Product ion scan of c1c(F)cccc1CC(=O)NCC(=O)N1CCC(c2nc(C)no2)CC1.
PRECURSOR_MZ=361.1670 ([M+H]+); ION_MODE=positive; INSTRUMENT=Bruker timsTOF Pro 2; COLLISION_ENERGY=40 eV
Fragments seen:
82.0654 4 C5H8N+
84.0810 15 C5H10N+
109.0449 23 C7H6F+
112.0762 22 C6H10NO+
168.1136 100 C8H14N3O+
180.1130 3 C9H14N3O+
208.1080 3 C10H14N3O2+
225.1352 5
